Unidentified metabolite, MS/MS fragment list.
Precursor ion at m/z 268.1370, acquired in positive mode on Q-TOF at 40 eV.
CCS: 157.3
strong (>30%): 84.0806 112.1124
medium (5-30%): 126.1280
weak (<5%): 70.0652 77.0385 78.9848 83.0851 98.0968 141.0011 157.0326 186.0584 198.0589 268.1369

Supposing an [M+H]+ ion, M works out to 268.1370 - 1.0073 = 267.1297 Da.
Within 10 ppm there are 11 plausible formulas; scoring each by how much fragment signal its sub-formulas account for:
C12H15F2N5 +0.6 ppm, 97%
C14H21NO2S +1.6 ppm, 100%
C9H22ClN5S +4.8 ppm, 93%
Explained-intensity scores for C14H21NO2S and C12H15F2N5 are indistinguishable; the molecular formula is C14H21NO2S (+1.6 ppm, RDBE 5).
Fragment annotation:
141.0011 C6H5O2S+, loss of C8H17N
126.1280 C8H16N+, loss of C6H6O2S
112.1124 C7H14N+, loss of C7H8O2S
84.0806 C5H10N+, loss of C9H12O2S; tetrahydropyridinium (piperidine type)
77.0385 C6H5+, loss of C8H17NO2S; phenyl
Substructure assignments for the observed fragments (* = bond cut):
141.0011 *S(=O)(=O)c1ccccc1
126.1280 *CCN1CCCCC1C
112.1124 *CN1CCCCC1C
84.0806 *C1CCCCN1*
The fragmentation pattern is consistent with c1ccccc1S(=O)(=O)CCN1CCCCC1C, formula C14H21NO2S.
